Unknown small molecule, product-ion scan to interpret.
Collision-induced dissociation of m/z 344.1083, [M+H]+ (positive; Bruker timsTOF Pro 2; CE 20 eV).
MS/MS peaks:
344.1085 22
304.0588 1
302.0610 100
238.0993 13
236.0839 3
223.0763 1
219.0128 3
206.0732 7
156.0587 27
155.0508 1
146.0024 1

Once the [M+H]+ adduct is accounted for, M = 344.1083 - 1.0073 = 343.1010 Da.
Of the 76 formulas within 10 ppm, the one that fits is C14H18FN3O4S (+2.4 ppm, RDBE 7).
Reading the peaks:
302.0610 C11H13FN3O4S+, loss of propene (C3H6)
219.0128 C8H8FO4S+, loss of C6H11N3
For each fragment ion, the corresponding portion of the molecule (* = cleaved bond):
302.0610 *n1nccc1NS(=O)(=O)c1cc(OC)c(OC)cc1F
219.0128 *S(=O)(=O)c1cc(OC)c(OC)cc1F
Hit: 2-fluoro-4,5-dimethoxy-N-[1-(propan-2-yl)-1H-pyrazol-5-yl]benzene-1-sulfonamide, C14H18FN3O4S, S(=O)(=O)(Nc1ccnn1C(C)C)c1cc(OC)c(OC)cc1F
